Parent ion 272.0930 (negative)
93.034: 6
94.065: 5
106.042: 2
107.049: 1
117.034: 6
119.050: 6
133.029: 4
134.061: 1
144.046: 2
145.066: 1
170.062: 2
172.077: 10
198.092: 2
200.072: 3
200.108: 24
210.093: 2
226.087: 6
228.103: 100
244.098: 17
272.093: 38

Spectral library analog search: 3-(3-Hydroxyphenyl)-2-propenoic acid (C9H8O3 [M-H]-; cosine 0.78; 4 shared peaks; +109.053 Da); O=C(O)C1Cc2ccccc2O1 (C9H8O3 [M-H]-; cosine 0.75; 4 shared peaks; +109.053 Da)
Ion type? [M-H]-
If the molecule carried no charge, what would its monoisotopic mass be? 273.1001
Candidate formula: C15H15NO4
What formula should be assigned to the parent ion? C15H14NO4-
SMILES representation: O=C(O)C1CCCCN1C(=O)c1coc2ccccc12
Instrument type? Bruker timsTOF Pro 2
Collision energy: stepped 20/40/60 eV
Collision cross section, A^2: 164.6
